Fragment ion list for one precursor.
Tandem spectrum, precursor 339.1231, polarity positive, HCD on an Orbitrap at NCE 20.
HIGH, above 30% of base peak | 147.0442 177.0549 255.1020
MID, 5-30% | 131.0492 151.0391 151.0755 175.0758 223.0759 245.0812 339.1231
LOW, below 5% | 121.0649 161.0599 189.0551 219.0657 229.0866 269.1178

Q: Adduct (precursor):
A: [M+H]+
Q: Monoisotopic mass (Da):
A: 338.1154
Q: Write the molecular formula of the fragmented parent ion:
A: C20H19O5+
Q: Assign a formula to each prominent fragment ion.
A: 245.0812 C14H13O4+, 219.0657 C12H11O4+, 177.0549 C10H9O3+, 175.0758 C11H11O2+, 161.0599 C10H9O2+, 151.0755 C9H11O2+, 147.0442 C9H7O2+, 131.0492 C9H7O+
Q: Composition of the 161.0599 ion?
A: C10H9O2+
Q: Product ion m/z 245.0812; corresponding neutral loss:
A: C6H6O
Q: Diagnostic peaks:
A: 177.0549 = feruloyl acylium, 147.0442 = coumaroyl acylium
Q: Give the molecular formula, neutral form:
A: C20H18O5
Q: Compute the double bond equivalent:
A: 12
Q: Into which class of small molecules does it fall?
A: Diarylheptanoids / Linear diarylheptanoids
Q: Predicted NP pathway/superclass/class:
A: Shikimates and Phenylpropanoids / Diarylheptanoids / Linear diarylheptanoids
Q: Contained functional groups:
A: ketone, phenol, methoxy, benzene ring
Q: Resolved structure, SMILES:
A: O(C)c1cc(C=CC(=O)CC(=O)C=Cc2ccc(O)cc2)ccc1O
Q: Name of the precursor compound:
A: Demethoxycurcumin
Q: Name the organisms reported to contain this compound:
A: Curcuma longa, Etlingera elatior, Curcuma xanthorrhiza and others
